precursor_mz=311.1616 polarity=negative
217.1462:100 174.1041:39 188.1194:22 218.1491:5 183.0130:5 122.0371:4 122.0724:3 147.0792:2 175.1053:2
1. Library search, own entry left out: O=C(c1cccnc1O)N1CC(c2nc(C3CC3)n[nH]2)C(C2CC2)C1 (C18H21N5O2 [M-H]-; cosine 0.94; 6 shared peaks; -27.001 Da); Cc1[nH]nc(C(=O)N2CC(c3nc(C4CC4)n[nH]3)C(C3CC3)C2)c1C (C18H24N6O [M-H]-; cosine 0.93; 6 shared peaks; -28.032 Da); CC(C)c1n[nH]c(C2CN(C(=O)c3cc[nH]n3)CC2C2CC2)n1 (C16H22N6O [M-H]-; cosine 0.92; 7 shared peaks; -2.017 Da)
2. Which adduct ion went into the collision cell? [M-H]-
3. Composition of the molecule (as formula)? C16H20N6O
4. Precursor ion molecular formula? C16H19N6O-
5. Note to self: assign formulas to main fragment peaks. 217.1462 C12H17N4-; 188.1194 C11H14N3-; 174.1041 C10H12N3-; 122.0371 C5H4N3O-
6. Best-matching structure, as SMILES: O=C(c1cc[nH]n1)N1CC(c2nc(C3CC3)n[nH]2)C(C2CC2)C1
7. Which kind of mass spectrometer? Bruker timsTOF Pro 2
8. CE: 40 eV
9. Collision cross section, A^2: 187.1
